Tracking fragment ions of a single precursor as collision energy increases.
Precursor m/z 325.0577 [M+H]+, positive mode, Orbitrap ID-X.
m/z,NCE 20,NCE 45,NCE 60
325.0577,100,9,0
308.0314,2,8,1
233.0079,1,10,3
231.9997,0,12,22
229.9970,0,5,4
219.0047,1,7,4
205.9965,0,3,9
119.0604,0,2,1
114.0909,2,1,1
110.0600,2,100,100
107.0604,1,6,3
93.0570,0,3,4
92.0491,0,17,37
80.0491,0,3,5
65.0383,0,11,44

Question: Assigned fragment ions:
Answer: 231.9997 C10H6N3S2+; 92.0491 C6H6N+
Question: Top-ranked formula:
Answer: C16H12N4S2
Question: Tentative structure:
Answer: c1ccc(CNc2ncnc3scc(-c4cccs4)c23)nc1
